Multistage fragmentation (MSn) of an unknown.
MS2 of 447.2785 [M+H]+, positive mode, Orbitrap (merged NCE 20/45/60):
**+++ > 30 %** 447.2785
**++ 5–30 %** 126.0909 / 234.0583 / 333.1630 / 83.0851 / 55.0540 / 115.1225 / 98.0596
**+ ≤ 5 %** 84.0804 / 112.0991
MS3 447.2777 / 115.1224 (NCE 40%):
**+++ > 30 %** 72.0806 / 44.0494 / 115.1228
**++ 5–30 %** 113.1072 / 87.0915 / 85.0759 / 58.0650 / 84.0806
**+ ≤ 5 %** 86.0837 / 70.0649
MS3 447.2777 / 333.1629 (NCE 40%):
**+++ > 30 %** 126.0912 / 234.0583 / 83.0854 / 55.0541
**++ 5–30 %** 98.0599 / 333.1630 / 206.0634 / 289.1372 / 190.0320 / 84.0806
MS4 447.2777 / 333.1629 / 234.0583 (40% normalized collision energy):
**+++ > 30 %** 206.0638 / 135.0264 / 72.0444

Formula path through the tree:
C24H39N4O2S+, minus C18H24N2O2S gives C6H15N2+
C24H39N4O2S+, minus C6H14N2 gives C18H25N2O2S+, minus C6H13N gives C12H12NO2S+
formula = C24H38N4O2S
smiles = CCN1CCN(CCNC(=O)C2CCc3sc(C(=O)N4CCC(C)CC4)cc3C2)CC1
